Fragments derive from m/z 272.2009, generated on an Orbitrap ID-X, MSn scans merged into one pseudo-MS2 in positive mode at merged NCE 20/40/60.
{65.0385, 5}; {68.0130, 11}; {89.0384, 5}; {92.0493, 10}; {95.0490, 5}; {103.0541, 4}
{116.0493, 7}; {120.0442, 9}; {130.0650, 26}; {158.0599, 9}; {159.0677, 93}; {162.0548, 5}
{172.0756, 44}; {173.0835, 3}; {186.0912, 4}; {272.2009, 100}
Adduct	[M+H]+
Formula	C18H25NO
Fragments	186.0912 C12H12NO+; 173.0835 C11H11NO+; 172.0756 C11H10NO+; 159.0677 C10H9NO+; 158.0599 C10H8NO+; 130.0650 C9H8N+; 116.0493 C8H6N+
Rdbe	7
Class	Quinolines and derivatives
Name	2-Nonylquinolin-4(1h)-One
Smiles	CCCCCCCCCc1cc(=O)c2ccccc2[nH]1
Reported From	Ruta graveolens, Pseudomonas aeruginosa
